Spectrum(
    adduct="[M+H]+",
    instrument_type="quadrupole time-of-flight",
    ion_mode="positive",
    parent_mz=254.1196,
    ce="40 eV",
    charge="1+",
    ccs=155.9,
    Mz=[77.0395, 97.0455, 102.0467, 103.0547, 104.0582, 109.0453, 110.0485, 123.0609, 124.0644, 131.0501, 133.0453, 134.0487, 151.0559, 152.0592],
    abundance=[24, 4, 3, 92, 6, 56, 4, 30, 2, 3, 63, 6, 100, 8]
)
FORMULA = C13H16FNO3
SMILES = CCc1ccc(F)cc1C(=O)NC(C)CC(=O)O
NAME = 3-[(2-ethyl-5-fluorophenyl)formamido]butanoic acid
